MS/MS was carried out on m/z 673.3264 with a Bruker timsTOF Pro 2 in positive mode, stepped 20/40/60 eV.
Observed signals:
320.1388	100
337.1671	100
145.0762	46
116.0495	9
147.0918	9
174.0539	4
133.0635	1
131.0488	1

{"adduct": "[2M+H]+", "formula": "C19H20N4O2", "precursor_ion": "C38H41N8O4+", "smiles": "CN(Cc1cccc(C#N)c1)C(=O)NCCc1cccc(C(N)=O)c1"}
